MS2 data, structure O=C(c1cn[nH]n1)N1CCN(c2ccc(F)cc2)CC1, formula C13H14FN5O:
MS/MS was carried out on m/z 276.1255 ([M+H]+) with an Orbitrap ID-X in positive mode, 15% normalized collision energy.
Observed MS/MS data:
56.0494 2 C3H6N+
70.0286 36 C3H4NO+
139.0613 3 C5H7N4O+
165.0771 5 C7H9N4O+
179.0978 97 C10H12FN2+
205.0771 4 C11H10FN2O+
233.0832 23 C11H10FN4O+
276.1255 100 C13H15FN5O+
